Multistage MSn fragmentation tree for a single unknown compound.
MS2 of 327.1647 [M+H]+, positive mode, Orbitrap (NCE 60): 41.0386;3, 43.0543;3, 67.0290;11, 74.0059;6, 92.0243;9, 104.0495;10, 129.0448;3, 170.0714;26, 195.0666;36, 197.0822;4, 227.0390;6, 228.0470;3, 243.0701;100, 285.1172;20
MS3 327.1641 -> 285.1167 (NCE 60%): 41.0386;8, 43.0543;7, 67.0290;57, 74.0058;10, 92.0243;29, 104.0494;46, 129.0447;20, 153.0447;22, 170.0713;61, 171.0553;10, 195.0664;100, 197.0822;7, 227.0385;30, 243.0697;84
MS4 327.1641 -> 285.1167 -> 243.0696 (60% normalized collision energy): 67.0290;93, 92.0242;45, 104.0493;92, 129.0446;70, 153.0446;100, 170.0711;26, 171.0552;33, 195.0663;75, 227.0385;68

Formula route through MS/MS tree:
C18H23N4S+ -(C3H6)-> C15H17N4S+ -(C3H6)-> C12H11N4S+
formula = C18H22N4S
smiles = CCCN(CCC)c1nc(SC)nc(-c2ccccc2)c1C#N
